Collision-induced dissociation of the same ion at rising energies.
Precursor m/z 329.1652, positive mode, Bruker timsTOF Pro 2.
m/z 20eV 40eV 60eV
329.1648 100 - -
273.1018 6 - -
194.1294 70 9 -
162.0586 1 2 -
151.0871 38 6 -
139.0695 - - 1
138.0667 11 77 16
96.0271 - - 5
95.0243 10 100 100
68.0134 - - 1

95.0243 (C4H3N2O+) becomes the base peak at high energy, while 329.1648 (C14H25N4O3S+) holds that role at low energy.
Question: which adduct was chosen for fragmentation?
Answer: [M+H]+
Question: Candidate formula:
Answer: C14H24N4O3S
Question: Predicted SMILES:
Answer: n1(C(C)(C)C)cc(C(=O)NCCN2CCS(=O)(=O)CC2)cn1
